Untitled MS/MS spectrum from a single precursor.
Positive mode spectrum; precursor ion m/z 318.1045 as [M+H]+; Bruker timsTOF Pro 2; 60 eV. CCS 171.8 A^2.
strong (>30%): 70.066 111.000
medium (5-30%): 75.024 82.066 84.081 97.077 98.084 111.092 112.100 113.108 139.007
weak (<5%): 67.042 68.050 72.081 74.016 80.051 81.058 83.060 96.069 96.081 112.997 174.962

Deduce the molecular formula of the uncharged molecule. C13H20ClN3O2S. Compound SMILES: C(NS(=O)(=O)c1ccc(Cl)cc1)C1CN(C)CCN1C.
